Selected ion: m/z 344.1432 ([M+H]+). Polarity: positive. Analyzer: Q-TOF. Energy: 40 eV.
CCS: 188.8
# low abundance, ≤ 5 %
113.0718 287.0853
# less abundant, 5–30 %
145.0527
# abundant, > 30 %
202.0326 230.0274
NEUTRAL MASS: 343.1354
PRECURSOR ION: C18H22N3O2S+
FRAGMENTS: 230.0274 C12H8NO2S+; 202.0326 C11H8NOS+
FORMULA: C18H21N3O2S
RDBE: 10
GROUPS: amide; tertiary amine; benzene ring; thiazole
SMILES: CN1CCCN(C(=O)c2cnc(-c3ccc4c(c3)CCO4)s2)CC1
